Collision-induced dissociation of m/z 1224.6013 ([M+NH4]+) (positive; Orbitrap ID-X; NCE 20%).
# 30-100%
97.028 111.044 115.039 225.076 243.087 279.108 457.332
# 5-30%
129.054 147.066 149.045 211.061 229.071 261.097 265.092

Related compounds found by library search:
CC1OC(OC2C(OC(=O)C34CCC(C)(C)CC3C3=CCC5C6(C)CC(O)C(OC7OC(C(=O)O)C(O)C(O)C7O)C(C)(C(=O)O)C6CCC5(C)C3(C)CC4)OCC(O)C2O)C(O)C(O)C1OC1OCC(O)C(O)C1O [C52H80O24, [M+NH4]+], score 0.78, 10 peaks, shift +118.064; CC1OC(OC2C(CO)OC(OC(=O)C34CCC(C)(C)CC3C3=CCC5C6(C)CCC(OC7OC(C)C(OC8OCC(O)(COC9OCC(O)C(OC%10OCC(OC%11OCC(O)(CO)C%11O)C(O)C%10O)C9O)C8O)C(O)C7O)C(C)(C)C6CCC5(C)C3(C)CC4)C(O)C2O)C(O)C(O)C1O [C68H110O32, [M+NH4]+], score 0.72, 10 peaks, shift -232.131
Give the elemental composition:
C57H90O27
Main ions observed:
279.108 C11H19O8+; 243.087 C11H15O6+; 97.028 C5H5O2+
RDB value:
13
Which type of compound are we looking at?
Prenol lipids / Terpene glycosides
Q: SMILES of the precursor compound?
C1OC(OC(=O)C23CCC(C)(C)CC2C2=CCC4C5(C)CC(O)C(OC6OC(CO)C(O)C(O)C6OC6OCC(O)C(O)C6O)C(C)(C(=O)O)C5CCC4(C)C2(C)CC3)C(OC2OC(C)C(OC3OCC(O)C(O)C3O)C(O)C2O)C(O)C1O
